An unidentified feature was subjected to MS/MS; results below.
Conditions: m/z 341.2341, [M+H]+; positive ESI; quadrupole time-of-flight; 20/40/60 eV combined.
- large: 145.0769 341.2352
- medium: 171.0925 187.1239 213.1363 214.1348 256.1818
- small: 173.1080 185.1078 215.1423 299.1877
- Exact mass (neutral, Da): 340.2263
- Which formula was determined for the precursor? C20H29N4O+
- Base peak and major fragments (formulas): 256.1818 C16H22N3+; 214.1348 C13H16N3+; 187.1239 C12H15N2+; 171.0925 C11H11N2+; 145.0769 C9H9N2+
- Ion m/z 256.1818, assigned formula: C16H22N3+
- Which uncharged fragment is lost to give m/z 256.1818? C4H7NO
- Determine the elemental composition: C20H28N4O
- Sum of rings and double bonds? 9
- What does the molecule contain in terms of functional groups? amide, tertiary amine, benzene ring, piperidine, imidazole
- Proposed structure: C=CCNC(=O)CN1CCCC(c2nc3ccccc3n2C(C)C)C1
